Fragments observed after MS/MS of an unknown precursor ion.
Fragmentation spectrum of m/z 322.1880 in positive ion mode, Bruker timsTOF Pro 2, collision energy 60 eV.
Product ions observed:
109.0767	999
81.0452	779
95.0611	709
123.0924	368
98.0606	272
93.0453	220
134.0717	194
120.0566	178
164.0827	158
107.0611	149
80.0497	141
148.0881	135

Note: [M+H]+ assumed; M = 322.1880 - 1.0073 = 321.1807 Da.
Q: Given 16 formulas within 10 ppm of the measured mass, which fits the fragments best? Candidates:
C15H23N5O3 +2.0 ppm, 100%
C9H24N9O2P +5.2 ppm, 85%
C13H20FN9 -5.7 ppm, 90%
C10H21F2N9O -9.3 ppm, 85%
Note: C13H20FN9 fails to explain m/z 164.0827, but C15H23N5O3 accounts for it as C8H10N3O+.
Highest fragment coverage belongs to C15H23N5O3, which deviates by +2.0 ppm and has RDBE 7.
Explained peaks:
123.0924 C7H11N2+, loss of C8H13N3O3
109.0767 C6H9N2+, loss of C9H15N3O3
98.0606 C5H8NO+, loss of C10H16N4O2
95.0611 C5H7N2+, loss of C10H17N3O3
81.0452 C4H5N2+, loss of C11H19N3O3
Matched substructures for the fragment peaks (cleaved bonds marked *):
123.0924 *CC(*)c1cnn(CC)c1
109.0767 *C(*)c1cnn(CC)c1
98.0606 *CN1CCOC(*)C1
95.0611 *c1cnn(CC)c1
Output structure CCn1cc(C2CN(Cc3nc(CCOC)no3)CCO2)cn1, formula C15H23N5O3.
